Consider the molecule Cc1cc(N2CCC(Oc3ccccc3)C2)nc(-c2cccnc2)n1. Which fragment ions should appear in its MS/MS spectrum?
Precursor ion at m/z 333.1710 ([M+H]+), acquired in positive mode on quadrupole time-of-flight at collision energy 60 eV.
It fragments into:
│ Mass │ height │
│ 94.0651 │ 3 │
│ 95.0613 │ 3 │
│ 105.0449 │ 10 │
│ 170.0718 │ 12 │
│ 172.0872 │ 8 │
│ 199.0984 │ 100 │
│ 211.0986 │ 7 │
│ 212.1141 │ 5 │
│ 239.1296 │ 36 │
Ion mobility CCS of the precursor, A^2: 187.0
